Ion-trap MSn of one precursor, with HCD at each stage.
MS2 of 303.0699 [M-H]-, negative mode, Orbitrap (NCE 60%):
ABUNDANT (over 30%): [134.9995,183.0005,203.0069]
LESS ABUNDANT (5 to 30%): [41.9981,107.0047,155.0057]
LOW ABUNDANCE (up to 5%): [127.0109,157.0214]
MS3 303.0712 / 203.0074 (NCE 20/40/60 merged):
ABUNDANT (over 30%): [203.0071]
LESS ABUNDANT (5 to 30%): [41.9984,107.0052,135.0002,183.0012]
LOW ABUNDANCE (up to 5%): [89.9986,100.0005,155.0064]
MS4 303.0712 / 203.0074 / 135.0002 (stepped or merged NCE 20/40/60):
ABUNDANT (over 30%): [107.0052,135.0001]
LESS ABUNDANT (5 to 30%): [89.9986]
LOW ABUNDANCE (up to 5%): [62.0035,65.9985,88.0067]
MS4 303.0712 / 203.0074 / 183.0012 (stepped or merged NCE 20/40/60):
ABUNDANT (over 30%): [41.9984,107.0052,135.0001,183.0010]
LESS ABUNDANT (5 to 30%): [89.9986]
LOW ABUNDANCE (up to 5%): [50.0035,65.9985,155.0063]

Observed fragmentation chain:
C11H10F3N4O3-, minus C4H8N2O gives C7H2F3N2O2-, minus FH gives C7HF2N2O2-
Formula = C11H11F3N4O3
Smiles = O=C1CN(C(=O)Nc2cc(C(F)(F)F)c[nH]c2=O)CCN1
